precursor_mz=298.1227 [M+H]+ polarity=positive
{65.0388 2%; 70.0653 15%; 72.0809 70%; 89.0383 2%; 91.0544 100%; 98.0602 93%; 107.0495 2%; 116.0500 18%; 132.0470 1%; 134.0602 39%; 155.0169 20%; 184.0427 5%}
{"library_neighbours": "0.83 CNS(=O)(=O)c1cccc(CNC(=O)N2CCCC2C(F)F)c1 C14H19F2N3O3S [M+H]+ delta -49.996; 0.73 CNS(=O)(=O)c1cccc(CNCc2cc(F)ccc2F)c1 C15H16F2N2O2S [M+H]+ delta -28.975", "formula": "C13H19N3O3S", "smiles": "CNS(=O)(=O)c1cccc(CNC(=O)N2CCCC2)c1", "instrument": "Bruker timsTOF Pro 2", "collision_energy": "40 eV", "ccs": "169.9"}
